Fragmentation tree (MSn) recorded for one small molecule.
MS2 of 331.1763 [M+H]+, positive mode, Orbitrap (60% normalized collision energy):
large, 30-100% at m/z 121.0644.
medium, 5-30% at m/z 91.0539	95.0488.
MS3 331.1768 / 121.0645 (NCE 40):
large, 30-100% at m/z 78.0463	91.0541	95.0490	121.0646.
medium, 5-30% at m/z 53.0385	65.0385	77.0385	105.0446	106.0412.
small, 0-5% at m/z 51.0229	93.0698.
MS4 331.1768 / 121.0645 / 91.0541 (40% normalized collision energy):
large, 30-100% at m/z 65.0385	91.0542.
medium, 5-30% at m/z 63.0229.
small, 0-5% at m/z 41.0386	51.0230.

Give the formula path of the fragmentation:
C17H23N4O3+, minus C9H14N4O2 gives C8H9O+, minus CH2O gives C7H7+
Provide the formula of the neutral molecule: C17H22N4O3
SMILES: COc1ccc(Cn2ccc(NC(=O)N3CCOC(C)C3)n2)cc1
